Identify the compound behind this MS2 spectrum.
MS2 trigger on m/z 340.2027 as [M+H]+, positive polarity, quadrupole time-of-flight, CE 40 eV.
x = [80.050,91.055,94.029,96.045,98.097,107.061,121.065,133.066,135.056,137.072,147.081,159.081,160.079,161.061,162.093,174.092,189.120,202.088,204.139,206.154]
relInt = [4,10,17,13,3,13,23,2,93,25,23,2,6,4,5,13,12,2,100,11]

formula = C20H25N3O2
smiles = COc1ccccc1C1CCC(C)CN1C(=O)c1cnc(C)nc1C
